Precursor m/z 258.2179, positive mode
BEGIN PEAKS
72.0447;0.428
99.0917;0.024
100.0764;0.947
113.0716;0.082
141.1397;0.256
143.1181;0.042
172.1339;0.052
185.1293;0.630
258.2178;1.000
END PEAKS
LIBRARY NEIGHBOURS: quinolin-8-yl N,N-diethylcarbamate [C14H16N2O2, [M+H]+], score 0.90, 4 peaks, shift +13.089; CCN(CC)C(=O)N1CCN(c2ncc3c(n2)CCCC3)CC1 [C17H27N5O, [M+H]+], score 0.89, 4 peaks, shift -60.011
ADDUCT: [M+H]+
FORMULA: C13H27N3O2
SMILES: CCC(CO)N1CCN(C(=O)N(CC)CC)CC1
INSTRUMENT: Bruker timsTOF Pro 2
COLLISION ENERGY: 20/40/60 eV combined
CCS: 159.1
